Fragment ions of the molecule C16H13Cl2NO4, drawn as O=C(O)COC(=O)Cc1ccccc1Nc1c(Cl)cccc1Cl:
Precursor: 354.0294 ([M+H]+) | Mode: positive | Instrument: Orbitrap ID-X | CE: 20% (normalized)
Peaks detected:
- [214.0417, 7]
- [215.0492, 75]
- [250.0180, 100]
- [278.0130, 19]
